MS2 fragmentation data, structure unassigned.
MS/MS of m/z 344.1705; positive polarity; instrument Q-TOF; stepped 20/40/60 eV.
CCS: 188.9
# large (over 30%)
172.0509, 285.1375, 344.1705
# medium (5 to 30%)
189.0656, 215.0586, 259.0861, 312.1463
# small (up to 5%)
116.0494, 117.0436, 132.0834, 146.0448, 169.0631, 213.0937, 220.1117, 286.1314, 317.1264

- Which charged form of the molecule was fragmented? [M+H]+
- Formula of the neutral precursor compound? C17H21N5O3
- Detected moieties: amide, methoxy, pyridine, pyrrolidine, pyrazole
- Compound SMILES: CNC(=O)C1(COC)CCCN1C(=O)c1cnn(-c2cccnc2)c1
